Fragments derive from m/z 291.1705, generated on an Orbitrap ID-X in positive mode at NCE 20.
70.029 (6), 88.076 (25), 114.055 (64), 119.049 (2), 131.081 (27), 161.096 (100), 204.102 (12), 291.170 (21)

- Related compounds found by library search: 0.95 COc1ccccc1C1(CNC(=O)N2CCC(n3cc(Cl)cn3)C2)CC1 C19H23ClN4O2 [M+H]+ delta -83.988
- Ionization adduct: [M+H]+
- Which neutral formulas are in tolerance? C16H22N2O3 (+0.6 ppm), C13H23FN2O4 (-3.3 ppm), C11H23ClN6O (+3.6 ppm), C10H23N6O2P (+4.2 ppm); 6 CHNOPSFCl formulas within 5 ppm
- State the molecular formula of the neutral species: C16H22N2O3
- Annotated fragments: 204.102 C12H14NO2+, 161.096 C11H13O+, 131.081 C5H11N2O2+, 114.055 C5H8NO2+, 88.076 C4H10NO+, 70.029 C3H4NO+
- What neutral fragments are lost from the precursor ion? C4H9NO (morpholine) to 204.102
- Structure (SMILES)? C1COCCN1C(=O)NCC1(c2ccccc2OC)CC1
